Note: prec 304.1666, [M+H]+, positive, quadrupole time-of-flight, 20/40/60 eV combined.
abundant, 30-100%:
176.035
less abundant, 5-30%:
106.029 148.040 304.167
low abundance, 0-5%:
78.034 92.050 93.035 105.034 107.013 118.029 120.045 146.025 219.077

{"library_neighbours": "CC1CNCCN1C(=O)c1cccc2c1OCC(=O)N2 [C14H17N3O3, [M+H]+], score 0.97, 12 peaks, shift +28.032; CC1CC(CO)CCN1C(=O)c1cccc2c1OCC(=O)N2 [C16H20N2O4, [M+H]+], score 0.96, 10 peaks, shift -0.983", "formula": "C16H21N3O3", "diagnostic_ions": "105.034 = benzoyl", "smiles": "CCC1CN(C)CCN1C(=O)c1cccc2c1OCC(=O)N2"}
